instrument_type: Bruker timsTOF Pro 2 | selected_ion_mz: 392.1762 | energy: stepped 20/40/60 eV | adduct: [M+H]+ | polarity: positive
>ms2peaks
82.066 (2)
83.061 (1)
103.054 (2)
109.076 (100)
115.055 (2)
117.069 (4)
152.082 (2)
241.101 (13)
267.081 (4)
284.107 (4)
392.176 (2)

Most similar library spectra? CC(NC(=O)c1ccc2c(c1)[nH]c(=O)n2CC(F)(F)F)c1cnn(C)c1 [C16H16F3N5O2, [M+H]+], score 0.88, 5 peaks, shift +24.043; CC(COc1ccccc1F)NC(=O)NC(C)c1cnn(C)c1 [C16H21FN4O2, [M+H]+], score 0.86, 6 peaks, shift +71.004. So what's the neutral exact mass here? 391.1678. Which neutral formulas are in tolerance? C13H20F3N9O2 (-0.7 ppm), C18H25N5O3S (+2.8 ppm), C21H21F4N3 (+4.5 ppm), C12H28Cl2FN7O2 (+6.1 ppm); 97 CHNOPSFCl formulas within 10 ppm. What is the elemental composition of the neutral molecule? C18H25N5O3S. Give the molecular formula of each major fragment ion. 241.101 C11H17N2O2S+, 117.069 C9H9+, 109.076 C6H9N2+. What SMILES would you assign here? CC(NC(=O)N1CCc2c(cccc2S(=O)(=O)N(C)C)C1)c1ccn(C)n1.
